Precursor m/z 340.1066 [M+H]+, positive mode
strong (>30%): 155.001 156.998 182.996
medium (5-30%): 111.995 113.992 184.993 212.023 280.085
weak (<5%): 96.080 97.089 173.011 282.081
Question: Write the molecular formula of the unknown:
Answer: C15H18ClN3O4
Question: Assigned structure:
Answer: COC(=O)C1CCN(C(=O)c2ncc(C(N)=O)cc2Cl)CC1C
Question: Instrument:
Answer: Bruker timsTOF Pro 2
Question: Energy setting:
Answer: 40 eV
Question: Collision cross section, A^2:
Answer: 175.7
